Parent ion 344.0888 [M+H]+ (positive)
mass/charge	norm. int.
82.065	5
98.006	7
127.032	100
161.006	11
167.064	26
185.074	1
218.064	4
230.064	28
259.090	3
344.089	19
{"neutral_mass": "343.0813", "formula": "C17H17N3OS2", "fragments": "230.064 C13H12NOS+; 167.064 C8H11N2S+; 127.032 C5H7N2S+", "rdbe": "11", "smiles": "O=C(NCC1CCN1Cc1nccs1)c1csc2ccccc12", "instrument": "Orbitrap ID-X", "collision_energy": "NCE 20%"}
